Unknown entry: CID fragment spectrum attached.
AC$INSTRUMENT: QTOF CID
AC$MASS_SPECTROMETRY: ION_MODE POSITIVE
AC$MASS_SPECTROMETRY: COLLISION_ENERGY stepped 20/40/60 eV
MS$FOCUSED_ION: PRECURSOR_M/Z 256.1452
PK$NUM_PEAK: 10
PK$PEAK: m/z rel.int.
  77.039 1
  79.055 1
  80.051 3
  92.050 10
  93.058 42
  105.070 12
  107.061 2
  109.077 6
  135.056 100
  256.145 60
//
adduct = [M+H]+
formula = C15H17N3O
smiles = Cc1ccc(CNC(=O)NCc2cccnc2)cc1
name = 3-[(4-methylphenyl)methyl]-1-[(pyridin-3-yl)methyl]urea
